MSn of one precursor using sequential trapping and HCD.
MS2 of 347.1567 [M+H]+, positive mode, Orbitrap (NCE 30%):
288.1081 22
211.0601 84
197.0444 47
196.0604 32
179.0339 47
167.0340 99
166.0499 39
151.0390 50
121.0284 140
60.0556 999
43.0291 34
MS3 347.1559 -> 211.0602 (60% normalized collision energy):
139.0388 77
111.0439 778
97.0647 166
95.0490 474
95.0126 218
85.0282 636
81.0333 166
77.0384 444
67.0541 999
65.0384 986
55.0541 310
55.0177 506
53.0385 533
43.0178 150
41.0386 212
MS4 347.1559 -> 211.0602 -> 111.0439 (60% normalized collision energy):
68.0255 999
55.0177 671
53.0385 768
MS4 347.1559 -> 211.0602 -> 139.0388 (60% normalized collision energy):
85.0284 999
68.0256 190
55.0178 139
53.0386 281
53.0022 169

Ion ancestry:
C13H23N4O7+ -(C3H12N4O2)-> C10H11O5+ -(C4H4O3)-> C6H7O2+
C13H23N4O7+ -(C3H12N4O2)-> C10H11O5+ -(C3H4O2)-> C7H7O3+
Anyone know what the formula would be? C13H22N4O7. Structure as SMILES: COC(C(O)CO)C1OC(C(=O)O)=CC(N=C(N)N)C1NC(C)=O. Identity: Laninamivir.
